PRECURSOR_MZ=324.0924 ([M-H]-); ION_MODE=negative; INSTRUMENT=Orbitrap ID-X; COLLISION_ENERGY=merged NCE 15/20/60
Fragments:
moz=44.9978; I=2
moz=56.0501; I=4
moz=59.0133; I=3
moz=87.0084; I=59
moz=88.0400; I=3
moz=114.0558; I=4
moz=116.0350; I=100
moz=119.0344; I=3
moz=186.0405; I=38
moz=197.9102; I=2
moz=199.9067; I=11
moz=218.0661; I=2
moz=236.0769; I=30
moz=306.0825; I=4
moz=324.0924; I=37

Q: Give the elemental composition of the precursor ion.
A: C11H18NO10-
Q: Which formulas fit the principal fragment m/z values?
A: 306.0825 C11H16NO9-; 236.0769 C8H14NO7-; 186.0405 C7H8NO5-; 116.0350 C4H6NO3-; 87.0084 C3H3O3-
Q: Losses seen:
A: H2O (water) to 306.0825
Q: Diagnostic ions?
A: 59.0133 = acetate or sugar cross-ring ion
Q: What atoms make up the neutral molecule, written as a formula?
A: C11H19NO10
Q: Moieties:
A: carboxylic acid, amide, alcohol
Q: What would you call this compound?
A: 3,5-Dideoxy-5-((Hydroxyacetyl)amino)-D-glycero-D-galacto-2-nonulosonic Acid
Q: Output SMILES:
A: O=C(CO)NC1C(O)CC(O)(C(=O)O)OC1C(O)C(O)CO
Q: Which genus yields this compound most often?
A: Homo
